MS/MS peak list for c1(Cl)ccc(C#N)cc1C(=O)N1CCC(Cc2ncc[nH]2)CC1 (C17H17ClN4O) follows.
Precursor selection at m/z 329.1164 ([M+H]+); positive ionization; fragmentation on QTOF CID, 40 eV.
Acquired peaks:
above 30% of base peak:
149.108 [C9H13N2+]; 163.990 [C8H3ClNO+]
5-30%:
81.045 [C4H5N2+]; 82.052 [C4H6N2+]; 135.995 [C7H3ClN+]; 329.116 [C17H18ClN4O+]
below 5%:
121.076 [C7H9N2+]
